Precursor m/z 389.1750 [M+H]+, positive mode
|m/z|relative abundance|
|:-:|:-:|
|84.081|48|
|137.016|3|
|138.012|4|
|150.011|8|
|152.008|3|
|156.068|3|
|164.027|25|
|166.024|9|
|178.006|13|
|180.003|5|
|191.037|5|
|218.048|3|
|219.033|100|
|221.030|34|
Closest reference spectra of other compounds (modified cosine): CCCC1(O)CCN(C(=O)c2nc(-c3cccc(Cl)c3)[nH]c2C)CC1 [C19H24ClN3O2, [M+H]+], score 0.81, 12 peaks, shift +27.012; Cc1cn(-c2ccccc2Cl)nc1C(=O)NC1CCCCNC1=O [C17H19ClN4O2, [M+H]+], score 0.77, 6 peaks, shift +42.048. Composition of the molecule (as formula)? C20H25ClN4O2. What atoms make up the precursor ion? C20H26ClN4O2+. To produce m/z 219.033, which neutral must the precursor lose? C9H18N2O. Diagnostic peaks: 84.081 = tetrahydropyridinium (piperidine type). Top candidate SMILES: CCNC(=O)CC1CCCCN1C(=O)c1nc(-c2cccc(Cl)c2)[nH]c1C. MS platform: Bruker timsTOF Pro 2. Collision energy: 60 eV. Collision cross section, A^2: 196.0.
